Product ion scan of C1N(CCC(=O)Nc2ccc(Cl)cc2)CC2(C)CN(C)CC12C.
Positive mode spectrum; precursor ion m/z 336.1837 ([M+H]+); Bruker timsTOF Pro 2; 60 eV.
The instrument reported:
- m/z 110.0971 intensidad 100 (C7H12N+)
- m/z 124.1127 intensidad 29 (C8H14N+)
- m/z 126.0111 intensidad 27 (C6H5ClN+)
- m/z 95.0736 intensidad 26 (C6H9N+)
- m/z 108.0816 intensidad 22 (C7H10N+)
- m/z 94.0660 intensidad 18 (C6H8N+)
- m/z 154.0059 intensidad 13 (C7H5ClNO+)
- m/z 109.0890 intensidad 12 (C7H11N+)
- m/z 122.0974 intensidad 12 (C8H12N+)
- m/z 140.0272 intensidad 9 (C7H7ClN+)
- m/z 182.0370 intensidad 7 (C9H9ClNO+)
- m/z 77.0385 intensidad 5 (C6H5+)
CCS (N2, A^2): 179.9
